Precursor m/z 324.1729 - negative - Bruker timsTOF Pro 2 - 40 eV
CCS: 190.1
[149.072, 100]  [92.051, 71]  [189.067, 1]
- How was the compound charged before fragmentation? [M-H]-
- Formula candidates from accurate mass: C14H26F3N3S (+0.7 ppm), C19H23N3O2 (+3.5 ppm), C16H27ClF3N (+5.4 ppm); 26 CHNOPSFCl formulas within 10 ppm
- Neutral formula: C19H23N3O2
- Fragment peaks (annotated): 149.072 C8H9N2O-, 92.051 C6H6N-
- Double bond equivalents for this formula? 10
- Write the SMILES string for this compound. CNC(=O)c1ccc(NC(=O)CNc2ccccc2C(C)C)cc1
- Name: N-methyl-4-(2-{[2-(propan-2-yl)phenyl]amino}acetamido)benzamide
